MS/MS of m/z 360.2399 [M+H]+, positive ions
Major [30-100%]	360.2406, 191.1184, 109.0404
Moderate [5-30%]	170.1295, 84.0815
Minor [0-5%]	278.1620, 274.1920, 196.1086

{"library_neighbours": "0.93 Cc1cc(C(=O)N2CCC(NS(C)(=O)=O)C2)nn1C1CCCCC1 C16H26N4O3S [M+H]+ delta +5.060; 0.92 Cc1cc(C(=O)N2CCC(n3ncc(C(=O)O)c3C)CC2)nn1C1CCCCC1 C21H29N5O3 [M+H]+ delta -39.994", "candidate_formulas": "C19H29N5O2 (+1.4 ppm), C14H30ClN9 (+3.8 ppm), C13H31F2N5O4 (-5.0 ppm), C11H30FN7O5 (+9.4 ppm); 20 CHNOPSFCl formulas within 10 ppm", "formula": "C19H29N5O2", "fragments": "191.1184 C11H15N2O+; 170.1295 C8H16N3O+; 109.0404 C5H5N2O+", "smiles": "Cc1cc(C(=O)N2CCCC(N3CCNC3=O)C2)nn1C1CCCCC1", "instrument": "Bruker timsTOF Pro 2", "collision_energy": "20/40/60 eV combined", "ccs": "189.7"}
